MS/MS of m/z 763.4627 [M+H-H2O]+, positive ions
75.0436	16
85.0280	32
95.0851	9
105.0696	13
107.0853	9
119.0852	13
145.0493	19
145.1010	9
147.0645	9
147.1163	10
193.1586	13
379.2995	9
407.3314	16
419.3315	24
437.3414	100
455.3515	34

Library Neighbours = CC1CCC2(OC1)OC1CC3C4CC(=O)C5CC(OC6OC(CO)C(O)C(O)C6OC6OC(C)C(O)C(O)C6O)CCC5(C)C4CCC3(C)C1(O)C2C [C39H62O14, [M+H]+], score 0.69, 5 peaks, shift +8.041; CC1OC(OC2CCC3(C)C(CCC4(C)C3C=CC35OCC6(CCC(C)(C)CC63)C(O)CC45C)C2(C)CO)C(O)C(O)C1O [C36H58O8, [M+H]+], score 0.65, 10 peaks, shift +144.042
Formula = C42H68O13
Fragments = 455.3515 C30H47O3+, 437.3414 C30H45O2+, 419.3315 C30H43O+, 407.3314 C29H43O+, 193.1586 C13H21O+, 145.0493 C6H9O4+, 85.0280 C4H5O2+, 75.0436 C3H7O2+
Name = saikosaponin B
Smiles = CC1OC(OC2CCC3(C)C(CCC4(C)C3C=CC3=C5CC(C)(C)CCC5(CO)C(O)CC34C)C2(C)CO)C(O)C(OC2OC(CO)C(O)C(O)C2O)C1O
Reported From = Bupleurum falcatum, Bupleurum smithii, Bupleurum chinense
Instrument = Orbitrap ID-X
Collision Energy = stepped or merged NCE 15/20/60
